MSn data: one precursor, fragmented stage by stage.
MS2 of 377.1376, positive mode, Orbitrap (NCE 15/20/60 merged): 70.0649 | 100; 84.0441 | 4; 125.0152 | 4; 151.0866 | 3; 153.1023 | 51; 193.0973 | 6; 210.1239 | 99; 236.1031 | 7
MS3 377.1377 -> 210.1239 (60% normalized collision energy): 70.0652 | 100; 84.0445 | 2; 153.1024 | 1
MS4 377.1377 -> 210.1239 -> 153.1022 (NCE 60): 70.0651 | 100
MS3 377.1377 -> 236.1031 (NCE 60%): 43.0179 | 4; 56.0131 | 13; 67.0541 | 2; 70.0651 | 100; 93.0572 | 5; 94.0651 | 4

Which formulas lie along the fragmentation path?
C18H22ClN4O3+ -(C8H6ClNO)-> C10H16N3O2+ -(C2H3NO)-> C8H13N2O+
C18H22ClN4O3+ -(C7H8ClN)-> C11H14N3O3+
{"adduct": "[M+H]+", "formula": "C18H21ClN4O3", "smiles": "C(=O)(NCC(=O)N1CCCC1c1cc(C)on1)NCc1ccc(Cl)cc1"}
